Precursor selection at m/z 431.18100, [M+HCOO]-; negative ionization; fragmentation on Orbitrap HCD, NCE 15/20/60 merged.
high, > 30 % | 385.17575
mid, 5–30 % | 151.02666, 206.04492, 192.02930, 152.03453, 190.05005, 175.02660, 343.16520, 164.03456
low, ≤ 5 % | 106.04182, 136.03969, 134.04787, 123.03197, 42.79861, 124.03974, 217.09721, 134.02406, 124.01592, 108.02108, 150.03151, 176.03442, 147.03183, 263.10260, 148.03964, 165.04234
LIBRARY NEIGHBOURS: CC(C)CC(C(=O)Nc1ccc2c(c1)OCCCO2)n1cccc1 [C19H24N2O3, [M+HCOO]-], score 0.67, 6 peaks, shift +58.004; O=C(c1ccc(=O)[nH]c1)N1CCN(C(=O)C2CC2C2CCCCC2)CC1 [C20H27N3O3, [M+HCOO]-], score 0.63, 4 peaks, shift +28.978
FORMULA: C21H26N2O5
PRECURSOR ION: C22H27N2O7-
CLASS: Benzoxazines / Benzoxazinones
GROUPS: lactam, phenol, alcohol, methoxy, secondary amine, benzene ring
SMILES: COc1ccc(CC(C)(C)NCC(O)c2cc(O)cc3c2OCC(=O)N3)cc1
NAME: Olodaterol
